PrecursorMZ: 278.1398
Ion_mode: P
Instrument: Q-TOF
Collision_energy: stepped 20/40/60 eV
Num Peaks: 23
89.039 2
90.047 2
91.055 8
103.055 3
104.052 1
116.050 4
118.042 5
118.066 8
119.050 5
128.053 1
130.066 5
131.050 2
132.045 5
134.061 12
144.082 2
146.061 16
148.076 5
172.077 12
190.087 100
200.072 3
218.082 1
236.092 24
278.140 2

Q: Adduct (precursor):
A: [M+H]+
Q: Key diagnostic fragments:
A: 91.055 = benzyl/tropylium
Q: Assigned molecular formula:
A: C15H19NO4
Q: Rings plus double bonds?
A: 7
Q: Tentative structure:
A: CC(C)OC(=O)C(C)(O)CN1Cc2ccccc2C1=O
